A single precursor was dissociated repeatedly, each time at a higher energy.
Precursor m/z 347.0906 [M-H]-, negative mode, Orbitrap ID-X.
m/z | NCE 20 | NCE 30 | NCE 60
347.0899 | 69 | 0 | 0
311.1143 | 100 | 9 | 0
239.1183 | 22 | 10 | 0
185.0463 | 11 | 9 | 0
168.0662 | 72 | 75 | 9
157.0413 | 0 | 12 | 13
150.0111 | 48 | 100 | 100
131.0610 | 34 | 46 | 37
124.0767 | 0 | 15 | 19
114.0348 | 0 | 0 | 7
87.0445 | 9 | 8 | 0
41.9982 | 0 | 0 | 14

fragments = 311.1143 C16H15N4O3-; 185.0463 C9H5N4O-; 168.0662 C8H10NO3-; 157.0413 C9H5N2O-; 124.0767 C7H10NO-; 41.9982 CNO-
formula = C16H17ClN4O3
smiles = O=C(NC1CCC(C(=O)O)CC1)c1cnnn1-c1ccccc1Cl
